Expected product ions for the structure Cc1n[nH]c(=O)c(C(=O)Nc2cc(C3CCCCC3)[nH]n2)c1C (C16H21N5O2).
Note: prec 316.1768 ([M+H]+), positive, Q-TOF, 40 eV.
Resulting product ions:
77.039 2
84.056 6
95.049 17
123.056 4
151.051 100
166.135 84
176.119 2
216.089 30
298.167 80
CCS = 180.5
